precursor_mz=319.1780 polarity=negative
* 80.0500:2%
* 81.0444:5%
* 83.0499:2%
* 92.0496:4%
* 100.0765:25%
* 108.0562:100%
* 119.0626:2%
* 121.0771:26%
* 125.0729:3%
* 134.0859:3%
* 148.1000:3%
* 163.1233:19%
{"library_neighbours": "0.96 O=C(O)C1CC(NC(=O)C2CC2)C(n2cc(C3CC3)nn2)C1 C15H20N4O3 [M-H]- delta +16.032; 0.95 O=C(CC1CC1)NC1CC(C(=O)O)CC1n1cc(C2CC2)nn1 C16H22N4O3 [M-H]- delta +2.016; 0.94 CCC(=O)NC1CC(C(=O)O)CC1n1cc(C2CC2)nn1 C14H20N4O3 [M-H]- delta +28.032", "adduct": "[M-H]-", "formula": "C16H24N4O3", "precursor_ion": "C16H23N4O3-", "fragments": "121.0771 C7H9N2-; 108.0562 C5H6N3-; 100.0765 C5H10NO-", "smiles": "CC(C)CC(=O)NC1CC(C(=O)O)CC1n1cc(C2CC2)nn1", "instrument": "Bruker timsTOF Pro 2", "collision_energy": "60 eV", "ccs": "180.5"}
